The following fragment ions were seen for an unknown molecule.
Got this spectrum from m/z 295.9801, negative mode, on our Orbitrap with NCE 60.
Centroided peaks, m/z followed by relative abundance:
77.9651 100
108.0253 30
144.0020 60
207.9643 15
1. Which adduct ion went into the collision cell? [M-H]-
2. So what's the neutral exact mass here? 296.9874
3. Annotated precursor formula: C9H8ClFNO5S-
4. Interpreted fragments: 207.9643 C6H4ClFNO2S-, 77.9651 NO2S-
5. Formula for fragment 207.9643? C6H4ClFNO2S-
6. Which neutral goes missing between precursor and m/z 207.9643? C3H4O3
7. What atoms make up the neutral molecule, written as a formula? C9H9ClFNO5S
8. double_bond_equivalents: 5
9. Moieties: carboxylic acid, alcohol, sulfonamide, benzene ring, aryl fluoride, aryl chloride
10. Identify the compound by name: (2S)-3-(2-chloro-5-fluorobenzenesulfonamido)-2-hydroxypropanoic acid
11. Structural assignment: O=C(O)C(O)CNS(=O)(=O)c1cc(F)ccc1Cl
